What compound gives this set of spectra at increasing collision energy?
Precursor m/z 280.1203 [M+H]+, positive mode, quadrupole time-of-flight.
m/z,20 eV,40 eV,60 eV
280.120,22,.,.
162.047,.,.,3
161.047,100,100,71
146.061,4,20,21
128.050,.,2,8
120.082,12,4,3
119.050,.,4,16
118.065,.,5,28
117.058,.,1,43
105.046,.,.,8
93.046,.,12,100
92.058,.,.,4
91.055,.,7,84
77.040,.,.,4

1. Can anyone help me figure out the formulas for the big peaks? 161.047 C7H5N4O+, 146.061 C9H8NO+, 120.082 C8H10N+, 118.065 C8H8N+, 117.058 C8H7N+, 91.055 C7H7+
2. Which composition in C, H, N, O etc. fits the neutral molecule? C15H13N5O
3. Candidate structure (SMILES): O=C(Nc1nnc2ccccn12)N1Cc2ccccc2C1
4. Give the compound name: N-{[1,2,4]triazolo[4,3-a]pyridin-3-yl}-2,3-dihydro-1H-isoindole-2-carboxamide
